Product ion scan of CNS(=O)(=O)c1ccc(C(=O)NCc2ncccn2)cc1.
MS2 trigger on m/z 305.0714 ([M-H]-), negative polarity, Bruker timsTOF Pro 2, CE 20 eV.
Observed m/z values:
#m/z,интенсивность
305.072,100.0
241.110,77.2
148.064,3.7
134.036,7.7
106.067,10.0
CCS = 180.2
